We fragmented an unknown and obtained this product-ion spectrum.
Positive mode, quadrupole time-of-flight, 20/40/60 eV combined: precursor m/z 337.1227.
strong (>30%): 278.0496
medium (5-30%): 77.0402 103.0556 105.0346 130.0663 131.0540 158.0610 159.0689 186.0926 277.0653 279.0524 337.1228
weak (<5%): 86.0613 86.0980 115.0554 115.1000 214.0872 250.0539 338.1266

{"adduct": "[M+H]+", "formula": "C16H20N2O4S", "smiles": "c1cccc(-c2cc(CS(=O)(=O)C(C)C(=O)NCCC)no2)c1"}
